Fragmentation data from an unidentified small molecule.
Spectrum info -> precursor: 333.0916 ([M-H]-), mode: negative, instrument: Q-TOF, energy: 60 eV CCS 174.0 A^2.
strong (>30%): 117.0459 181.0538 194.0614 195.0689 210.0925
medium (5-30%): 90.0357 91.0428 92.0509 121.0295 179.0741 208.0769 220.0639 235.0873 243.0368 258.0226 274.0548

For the [M-H]- case the neutral comes to 333.0916 + 1.0073 = 334.0989 Da.
Of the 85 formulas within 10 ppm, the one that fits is C16H18N2O4S (+0.4 ppm, RDBE 9).
Which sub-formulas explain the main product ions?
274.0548 C14H12NO3S-, loss of C2H5NO
258.0226 C13H8NO3S-, loss of C3H9NO
117.0459 C7H5N2-, loss of C9H12O4S
92.0509 C6H6N-, loss of C10H11NO4S
91.0428 C6H5N-, loss of C10H12NO4S
Fragment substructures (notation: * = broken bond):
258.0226 *c1ccc(OC)c(S(=O)(=O)Nc2ccccc2*)c1
92.0509 *Nc1ccccc1*
91.0428 *Nc1ccccc1*
Answer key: 2-(5-ethyl-2-methoxybenzenesulfonamido)benzamide (C16H18N2O4S); SMILES CCc1ccc(OC)c(S(=O)(=O)Nc2ccccc2C(N)=O)c1
